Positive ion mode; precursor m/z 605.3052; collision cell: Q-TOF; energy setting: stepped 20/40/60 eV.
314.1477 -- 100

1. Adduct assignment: [2M+Na]+
2. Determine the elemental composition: C15H21N3O3
